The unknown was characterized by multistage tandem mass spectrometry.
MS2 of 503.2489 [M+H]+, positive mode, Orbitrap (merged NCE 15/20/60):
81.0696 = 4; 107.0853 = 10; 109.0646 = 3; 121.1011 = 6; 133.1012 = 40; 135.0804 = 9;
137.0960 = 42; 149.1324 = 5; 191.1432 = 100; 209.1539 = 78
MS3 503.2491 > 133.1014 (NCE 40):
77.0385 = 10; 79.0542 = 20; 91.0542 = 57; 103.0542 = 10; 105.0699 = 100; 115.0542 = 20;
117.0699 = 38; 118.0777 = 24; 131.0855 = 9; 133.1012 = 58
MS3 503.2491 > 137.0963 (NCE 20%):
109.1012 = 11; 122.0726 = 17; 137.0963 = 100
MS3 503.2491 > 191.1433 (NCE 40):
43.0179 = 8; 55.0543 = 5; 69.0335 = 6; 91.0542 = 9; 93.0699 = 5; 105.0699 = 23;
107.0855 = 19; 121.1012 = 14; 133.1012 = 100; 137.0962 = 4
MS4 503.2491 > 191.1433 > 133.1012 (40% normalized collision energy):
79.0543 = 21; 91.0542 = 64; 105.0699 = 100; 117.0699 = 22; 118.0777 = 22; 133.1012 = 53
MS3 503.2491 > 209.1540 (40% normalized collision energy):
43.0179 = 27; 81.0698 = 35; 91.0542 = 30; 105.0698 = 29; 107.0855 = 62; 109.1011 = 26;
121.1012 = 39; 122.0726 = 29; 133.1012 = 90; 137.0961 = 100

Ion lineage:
C24H39O11+ -(C14H26O11)-> C10H13+
C24H39O11+ -(C15H26O10)-> C9H13O+
C24H39O11+ -(C11H20O10)-> C13H19O+ -(C3H6O)-> C10H13+
C24H39O11+ -(C11H18O9)-> C13H21O2+
What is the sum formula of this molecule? C24H38O11
Biosynthetic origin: Terpenoids / Apocarotenoids
State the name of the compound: Salvionoside B
SMILES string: CC1=CC(=O)CC(C)(C)C1C=CC(C)OC1OC(CO)C(O)C(O)C1OC1OCC(O)(CO)C1O
In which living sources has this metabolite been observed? Trifolium alexandrinum
